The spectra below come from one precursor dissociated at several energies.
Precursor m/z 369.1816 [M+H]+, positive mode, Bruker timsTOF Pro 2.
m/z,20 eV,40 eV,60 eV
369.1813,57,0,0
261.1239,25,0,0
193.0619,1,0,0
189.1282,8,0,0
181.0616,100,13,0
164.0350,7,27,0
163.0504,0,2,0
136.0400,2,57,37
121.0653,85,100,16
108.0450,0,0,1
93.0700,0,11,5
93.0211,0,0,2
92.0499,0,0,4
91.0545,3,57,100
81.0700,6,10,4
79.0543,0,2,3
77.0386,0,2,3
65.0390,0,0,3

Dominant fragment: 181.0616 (C8H9N2O3+) at low energy, 91.0545 (C7H7+) at high energy.
fragments: 261.1239 C14H17N2O3+; 181.0616 C8H9N2O3+; 164.0350 C8H6NO3+; 136.0400 C7H6NO2+; 121.0653 C8H9O+; 93.0700 C7H9+; 91.0545 C7H7+; 81.0700 C6H9+
formula: C21H24N2O4
smiles: COC(=O)c1ccc(C(=O)NCC2(c3ccccc3OC)CCCC2)nc1
